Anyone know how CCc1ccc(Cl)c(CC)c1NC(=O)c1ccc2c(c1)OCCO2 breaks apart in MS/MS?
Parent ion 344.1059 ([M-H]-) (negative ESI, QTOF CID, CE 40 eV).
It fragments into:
79.0180 <277> 105.0211 <999> 107.0131 <827> 109.0289 <41> 149.0111 <178> 193.0293 <39> 208.0530 <302> 242.0717 <172> 257.0598 <67> 270.0697 <454> 272.0844 <82> 273.0660 <40> 288.0810 <166> 296.0858 <83> 298.0631 <435> 314.0935 <40> 316.0740 <834> 326.0972 <150> 344.1059 <469>
Collision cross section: 197.6
